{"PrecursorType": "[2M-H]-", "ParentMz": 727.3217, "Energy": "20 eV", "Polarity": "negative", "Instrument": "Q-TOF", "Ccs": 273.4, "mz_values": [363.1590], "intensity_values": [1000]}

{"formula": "C19H20N6O2"}
